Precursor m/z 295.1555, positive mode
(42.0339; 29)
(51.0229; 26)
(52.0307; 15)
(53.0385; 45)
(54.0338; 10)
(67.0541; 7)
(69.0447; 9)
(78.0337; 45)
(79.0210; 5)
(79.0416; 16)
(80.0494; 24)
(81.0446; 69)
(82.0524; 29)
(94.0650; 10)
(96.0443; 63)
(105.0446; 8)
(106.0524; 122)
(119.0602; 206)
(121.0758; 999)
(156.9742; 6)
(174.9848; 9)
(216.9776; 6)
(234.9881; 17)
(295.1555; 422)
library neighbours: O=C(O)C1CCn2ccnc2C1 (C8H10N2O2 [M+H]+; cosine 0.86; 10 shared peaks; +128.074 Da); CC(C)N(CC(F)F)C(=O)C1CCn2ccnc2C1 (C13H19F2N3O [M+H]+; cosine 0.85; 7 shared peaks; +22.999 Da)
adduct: [M+H]+
neutral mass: 294.1481
formula: C17H18N4O
smiles: O=C(Cn1ccc2ccccc21)NC1CCn2ccnc2C1
instrument: Orbitrap ID-X, MSn scans merged into one pseudo-MS2
collision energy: stepped or merged NCE 20/30/40/60
